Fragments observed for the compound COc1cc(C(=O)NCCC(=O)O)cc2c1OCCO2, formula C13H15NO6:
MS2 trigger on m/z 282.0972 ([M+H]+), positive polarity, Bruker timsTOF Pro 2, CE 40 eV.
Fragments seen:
193.0505:100.0;165.0556:49.5;137.0243:24.9;109.0656:2.2;109.0293:6.9;107.0138:14.4
